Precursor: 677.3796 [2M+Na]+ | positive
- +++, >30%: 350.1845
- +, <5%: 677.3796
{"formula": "C19H25N3O2", "fragments": "350.1845 C19H25N3NaO2+", "instrument": "Bruker timsTOF Pro 2", "collision_energy": "20 eV", "ccs": "258.4"}
